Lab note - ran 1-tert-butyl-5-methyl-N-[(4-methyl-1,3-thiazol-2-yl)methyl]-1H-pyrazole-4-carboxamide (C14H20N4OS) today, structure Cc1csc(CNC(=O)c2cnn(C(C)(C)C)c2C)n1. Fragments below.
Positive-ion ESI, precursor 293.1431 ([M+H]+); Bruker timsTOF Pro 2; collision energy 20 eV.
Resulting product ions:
strong (>30%): 165.103 [C9H13N2O+] 109.040 [C5H5N2O+]
medium (5-30%): 293.144 [C14H21N4OS+] 237.081 [C10H13N4OS+]
